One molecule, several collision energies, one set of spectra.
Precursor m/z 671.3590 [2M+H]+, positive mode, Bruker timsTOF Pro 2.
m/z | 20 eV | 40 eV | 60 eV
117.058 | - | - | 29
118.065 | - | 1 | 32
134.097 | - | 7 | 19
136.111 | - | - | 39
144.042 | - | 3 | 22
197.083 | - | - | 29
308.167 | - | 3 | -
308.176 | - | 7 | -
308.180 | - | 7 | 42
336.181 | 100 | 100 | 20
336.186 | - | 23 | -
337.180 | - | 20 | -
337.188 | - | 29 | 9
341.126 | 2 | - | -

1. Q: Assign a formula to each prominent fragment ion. 336.181 C19H22N5O+, 197.083 C11H9N4+, 134.097 C9H12N+, 118.065 C8H8N+, 117.058 C8H7N+
2. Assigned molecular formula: C19H21N5O
3. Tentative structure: c1(C(=O)N(C)C(c2cccnc2)C(C)C)cccc(-n2ccnn2)c1
